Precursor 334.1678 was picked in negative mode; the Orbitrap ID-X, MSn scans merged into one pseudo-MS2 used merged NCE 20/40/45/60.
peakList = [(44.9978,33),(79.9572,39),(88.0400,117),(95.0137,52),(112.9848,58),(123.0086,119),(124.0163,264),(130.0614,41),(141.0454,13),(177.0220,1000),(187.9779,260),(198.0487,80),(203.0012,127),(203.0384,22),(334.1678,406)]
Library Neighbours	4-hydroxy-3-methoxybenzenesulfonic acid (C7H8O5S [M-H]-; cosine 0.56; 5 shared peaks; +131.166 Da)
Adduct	[M-H]-
Formula	C18H26ClN3O
Rdbe	7
Smiles	CCN(CCO)CCCC(C)Nc1ccnc2cc(Cl)ccc12
Name	Hydroxychloroquine
